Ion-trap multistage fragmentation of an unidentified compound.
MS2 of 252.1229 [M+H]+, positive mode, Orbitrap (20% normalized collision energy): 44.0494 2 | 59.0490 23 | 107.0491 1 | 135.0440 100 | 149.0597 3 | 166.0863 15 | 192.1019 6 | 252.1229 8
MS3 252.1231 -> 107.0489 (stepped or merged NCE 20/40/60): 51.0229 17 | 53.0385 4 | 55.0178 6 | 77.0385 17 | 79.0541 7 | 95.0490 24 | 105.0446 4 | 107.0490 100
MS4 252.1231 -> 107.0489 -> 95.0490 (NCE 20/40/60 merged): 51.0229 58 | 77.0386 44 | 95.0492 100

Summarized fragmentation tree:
C13H18NO4+ -(C6H11NO3)-> C7H7O+ -(C)-> C6H7O+
Question: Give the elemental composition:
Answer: C13H17NO4
Question: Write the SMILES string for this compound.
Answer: COC(C)C(=O)N(C)Cc1ccc(C(=O)O)cc1
